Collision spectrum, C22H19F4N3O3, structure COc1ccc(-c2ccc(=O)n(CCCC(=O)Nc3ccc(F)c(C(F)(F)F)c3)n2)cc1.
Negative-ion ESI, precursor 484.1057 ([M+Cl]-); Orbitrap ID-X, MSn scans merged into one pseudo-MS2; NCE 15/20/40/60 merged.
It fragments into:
| m/z | rel. int. |
|---|---|
| 201.0670 | 100 |
| 186.0435 | 74 |
| 158.0373 | 55 |
| 448.1281 | 26 |
| 117.0346 | 16 |
| 116.0268 | 13 |
| 484.1054 | 8 |
| 133.0295 | 6 |
| 130.0424 | 6 |
| 145.0295 | 4 |
| 68.9980 | 3 |
| 41.0031 | 3 |
